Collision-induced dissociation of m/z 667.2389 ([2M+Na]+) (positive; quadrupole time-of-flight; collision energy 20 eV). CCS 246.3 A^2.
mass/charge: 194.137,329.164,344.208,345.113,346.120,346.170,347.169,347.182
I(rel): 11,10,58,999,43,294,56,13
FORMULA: C15H16F2N4O2
PRECURSOR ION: C30H32F4N8NaO4+
